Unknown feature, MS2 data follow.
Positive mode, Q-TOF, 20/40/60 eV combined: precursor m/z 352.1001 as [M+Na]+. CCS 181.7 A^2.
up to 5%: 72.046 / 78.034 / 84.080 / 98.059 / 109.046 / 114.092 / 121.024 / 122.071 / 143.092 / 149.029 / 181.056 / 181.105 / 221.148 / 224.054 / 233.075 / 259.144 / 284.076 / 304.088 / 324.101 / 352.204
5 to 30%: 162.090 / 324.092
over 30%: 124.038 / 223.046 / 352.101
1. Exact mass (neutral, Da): 329.1100
2. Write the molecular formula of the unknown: C13H14F3N5O2
3. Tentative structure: CC(CO)NC(=O)Nc1cn(-c2ccccc2C(F)(F)F)nn1
